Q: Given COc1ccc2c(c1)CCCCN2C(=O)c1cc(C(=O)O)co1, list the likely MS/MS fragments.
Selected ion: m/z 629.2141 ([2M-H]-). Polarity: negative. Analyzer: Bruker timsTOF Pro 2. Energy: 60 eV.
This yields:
30-100% at m/z 161.085 [C10H11NO-], 227.096, 270.115.
5-30% at m/z 176.107 [C11H14NO-].
0-5% at m/z 144.065, 145.068, 160.061, 160.077 [C10H10NO-], 185.084, 256.096 [C15H14NO3-].
CCS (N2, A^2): 236.0
